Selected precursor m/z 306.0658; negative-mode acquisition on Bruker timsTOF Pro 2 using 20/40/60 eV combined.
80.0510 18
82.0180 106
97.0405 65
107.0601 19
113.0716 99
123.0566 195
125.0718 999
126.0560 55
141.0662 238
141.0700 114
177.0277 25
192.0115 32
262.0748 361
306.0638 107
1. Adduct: [M-H]-
2. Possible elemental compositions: C14H14ClN3O3 (+2.3 ppm), C14H14ClF4N (-6.6 ppm), C8H19Cl2N3O5 (+9.4 ppm), C10H15F5NO2P (-9.7 ppm); 60 CHNOPSFCl formulas within 10 ppm
3. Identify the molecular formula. C14H14ClN3O3
4. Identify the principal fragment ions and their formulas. 262.0748 C13H13ClN3O-, 126.0560 C6H8NO2-, 123.0566 C6H7N2O-
5. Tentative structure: O=C(O)C1CCCN1Cc1nc(-c2cccc(Cl)c2)no1
